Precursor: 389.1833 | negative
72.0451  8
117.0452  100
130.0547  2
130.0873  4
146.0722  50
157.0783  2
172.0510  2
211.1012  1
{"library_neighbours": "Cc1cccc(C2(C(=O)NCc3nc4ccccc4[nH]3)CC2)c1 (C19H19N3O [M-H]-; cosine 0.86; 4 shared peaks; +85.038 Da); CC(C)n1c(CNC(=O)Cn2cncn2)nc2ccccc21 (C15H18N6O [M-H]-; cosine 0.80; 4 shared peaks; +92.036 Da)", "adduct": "[M+HCOO]-", "formula": "C18H24N4O3", "smiles": "O=C(NCc1nc2ccccc2n1C1CC1)NCC1(O)CCOCC1", "instrument": "Bruker timsTOF Pro 2", "collision_energy": "60 eV", "ccs": "194.0"}
